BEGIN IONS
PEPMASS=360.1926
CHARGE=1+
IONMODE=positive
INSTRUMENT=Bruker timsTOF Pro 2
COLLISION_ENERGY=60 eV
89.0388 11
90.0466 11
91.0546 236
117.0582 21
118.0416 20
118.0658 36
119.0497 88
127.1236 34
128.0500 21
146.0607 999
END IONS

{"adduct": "[M+H]+", "neutral_mass": "359.1845", "candidate_formulas": "C19H25N3O4 (+2.3 ppm), C17H30FN3S2 (-3.3 ppm), C17H22FN7O (-4.6 ppm); 49 CHNOPSFCl formulas within 10 ppm", "formula": "C19H25N3O4", "fragments": "146.0607 C9H8NO+, 127.1236 C7H15N2+, 119.0497 C8H7O+, 118.0658 C8H8N+, 91.0546 C7H7+", "diagnostic_ions": "91.0546 = benzyl/tropylium", "smiles": "COC(=O)C(C)(C)N1CCN(C(=O)CN2Cc3ccccc3C2=O)CC1", "name": "methyl 2-methyl-2-{4-[2-(1-oxo-2,3-dihydro-1H-isoindol-2-yl)acetyl]piperazin-1-yl}propanoate"}
